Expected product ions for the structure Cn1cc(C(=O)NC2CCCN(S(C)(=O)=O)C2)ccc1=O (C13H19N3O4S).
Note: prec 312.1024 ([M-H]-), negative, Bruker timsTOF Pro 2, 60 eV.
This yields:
- [63.963, 31] = O2S-
- [76.971, 16] = CHO2S-
- [78.974, 23] = HNO2S-
- [78.985, 21] = CH3O2S-
- [93.997, 87] = CH4NO2S-
- [95.061, 12] = C5H7N2-
- [107.037, 41]
- [108.048, 100] = C3H10NOS-
